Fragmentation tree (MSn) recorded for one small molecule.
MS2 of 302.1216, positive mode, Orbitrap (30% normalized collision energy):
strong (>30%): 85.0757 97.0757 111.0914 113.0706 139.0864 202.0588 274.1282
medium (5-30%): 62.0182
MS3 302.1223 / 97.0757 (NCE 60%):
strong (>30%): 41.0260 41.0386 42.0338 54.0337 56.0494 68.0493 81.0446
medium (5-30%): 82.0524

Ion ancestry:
C12H15F3N5O+, minus C7H6F3N3O gives C5H9N2+
{"adduct": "[M+H]+", "formula": "C12H14F3N5O", "smiles": "O=C1CN(C2CN(c3nccc(C(F)(F)F)n3)C2)CCN1"}
